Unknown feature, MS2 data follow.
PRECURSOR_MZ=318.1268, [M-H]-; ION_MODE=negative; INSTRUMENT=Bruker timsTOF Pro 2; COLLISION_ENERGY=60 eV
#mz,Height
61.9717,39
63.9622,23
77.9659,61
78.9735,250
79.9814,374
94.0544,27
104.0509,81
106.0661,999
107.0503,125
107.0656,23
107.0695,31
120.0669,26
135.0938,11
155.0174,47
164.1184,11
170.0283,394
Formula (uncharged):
C16H21N3O2S
Predicted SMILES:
Cc1ccc(S(=O)(=O)N2CCCCC2c2cc(C)n[nH]2)cc1
